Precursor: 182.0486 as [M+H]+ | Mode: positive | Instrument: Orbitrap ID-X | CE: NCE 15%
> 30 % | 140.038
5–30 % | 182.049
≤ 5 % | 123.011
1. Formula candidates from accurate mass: C5H11NO4S (+2.5 ppm), C5H9ClFN3O (-2.7 ppm), C8H8ClN3 (+3.6 ppm), C6H7N5S (-4.9 ppm); 5 CHNOPSFCl formulas within 5 ppm
2. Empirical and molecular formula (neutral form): C5H11NO4S
3. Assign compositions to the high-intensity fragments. 140.038 C3H10NO3S+; 123.011 C3H7O3S+
4. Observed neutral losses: C2H2O (ketene) to 140.038
5. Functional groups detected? amide; sulfonic acid
6. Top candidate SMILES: CC(=O)NCCCS(=O)(=O)O
7. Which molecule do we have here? Acamprosate
